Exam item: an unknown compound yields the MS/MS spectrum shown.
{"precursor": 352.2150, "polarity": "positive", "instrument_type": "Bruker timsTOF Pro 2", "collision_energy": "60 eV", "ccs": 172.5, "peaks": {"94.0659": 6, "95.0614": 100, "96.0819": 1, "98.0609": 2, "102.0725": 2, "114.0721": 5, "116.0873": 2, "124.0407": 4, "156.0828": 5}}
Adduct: [M+H]+
Formula: C17H26FN5O2
Groups: amide; lactam; tertiary amine; pyrrolidine; imidazole
Smiles: CN1CC(C(=O)N(C)CC2CC(F)CN2Cc2nccn2C)CC1=O
